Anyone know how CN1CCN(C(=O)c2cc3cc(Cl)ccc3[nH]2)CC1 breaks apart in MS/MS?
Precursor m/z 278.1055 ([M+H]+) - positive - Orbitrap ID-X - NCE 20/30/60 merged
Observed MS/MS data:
mz,intensity
58.065,13
99.092,4
101.107,100
123.000,10
127.087,3
133.052,2
150.011,6
168.021,5
178.006,29
278.106,14
